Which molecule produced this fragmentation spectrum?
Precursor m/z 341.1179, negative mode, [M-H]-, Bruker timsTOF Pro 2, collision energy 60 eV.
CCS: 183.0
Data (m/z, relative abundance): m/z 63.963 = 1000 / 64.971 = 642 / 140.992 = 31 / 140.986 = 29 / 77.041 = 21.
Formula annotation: C15H22N2O5S. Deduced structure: OC(=O)c1ccc(S(=O)(=O)N2CCCC2(CCC)COC)cn1.
